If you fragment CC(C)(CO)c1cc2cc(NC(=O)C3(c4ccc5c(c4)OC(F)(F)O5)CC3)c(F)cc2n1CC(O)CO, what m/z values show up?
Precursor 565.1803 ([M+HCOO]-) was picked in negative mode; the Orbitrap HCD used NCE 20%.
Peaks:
mass=44.998, height=4 [CHO2-] | mass=59.013, height=3 | mass=395.119, height=9 | mass=415.125, height=15 | mass=429.141, height=13 | mass=489.162, height=5 [C25H24F3N2O5-] | mass=501.162, height=7 [C26H24F3N2O5-] | mass=519.172, height=100 [C26H26F3N2O6-]
